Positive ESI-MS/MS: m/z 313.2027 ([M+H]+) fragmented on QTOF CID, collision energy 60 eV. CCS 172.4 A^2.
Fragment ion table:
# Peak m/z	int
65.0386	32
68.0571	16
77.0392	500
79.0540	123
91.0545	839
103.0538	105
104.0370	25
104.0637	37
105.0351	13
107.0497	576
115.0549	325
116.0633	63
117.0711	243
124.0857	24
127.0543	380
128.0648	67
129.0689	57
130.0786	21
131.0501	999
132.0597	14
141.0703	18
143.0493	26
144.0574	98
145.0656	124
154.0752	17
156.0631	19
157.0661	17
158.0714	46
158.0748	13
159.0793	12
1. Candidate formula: C18H24N4O
2. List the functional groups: secondary amine; benzene ring
3. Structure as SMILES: CC(CCn1cncn1)NC1CC2(CCC2)Oc2ccccc21
